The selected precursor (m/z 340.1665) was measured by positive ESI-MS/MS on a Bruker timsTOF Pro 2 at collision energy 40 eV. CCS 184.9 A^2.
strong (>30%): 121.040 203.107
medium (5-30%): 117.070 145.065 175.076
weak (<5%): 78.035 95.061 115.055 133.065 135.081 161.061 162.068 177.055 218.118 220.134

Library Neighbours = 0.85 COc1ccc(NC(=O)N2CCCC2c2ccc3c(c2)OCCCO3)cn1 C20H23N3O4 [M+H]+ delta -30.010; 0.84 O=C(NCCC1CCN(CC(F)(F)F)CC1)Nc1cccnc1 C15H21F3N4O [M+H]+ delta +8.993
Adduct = [M+H]+
Neutral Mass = 339.1583
Candidate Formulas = C19H21N3O3 (+2.7 ppm), C9H19F2N9O3 (+3.9 ppm), C17H20F3N3O (+10.0 ppm); 45 CHNOPSFCl formulas within 10 ppm
Formula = C19H21N3O3
Smiles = O=C(Nc1cccnc1)N1CCCC1c1ccc2c(c1)OCCCO2
Name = 2-(3,4-dihydro-2H-1,5-benzodioxepin-7-yl)-N-(pyridin-3-yl)pyrrolidine-1-carboxamide
